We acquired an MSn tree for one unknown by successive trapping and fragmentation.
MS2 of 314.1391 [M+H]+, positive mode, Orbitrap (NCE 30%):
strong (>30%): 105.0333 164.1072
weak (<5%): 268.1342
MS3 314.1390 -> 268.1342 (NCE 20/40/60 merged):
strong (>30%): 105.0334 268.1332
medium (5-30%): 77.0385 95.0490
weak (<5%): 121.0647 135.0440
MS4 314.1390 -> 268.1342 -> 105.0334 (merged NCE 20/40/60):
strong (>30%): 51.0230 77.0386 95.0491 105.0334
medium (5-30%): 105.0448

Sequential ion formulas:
C18H20NO4+ -(CH2O2)-> C17H18NO2+ -(C10H13NO)-> C7H5O+
Formula	C18H19NO4
Smiles	O(C)c1ccccc1CC(C(=O)O)N(C)C(=O)c1ccccc1
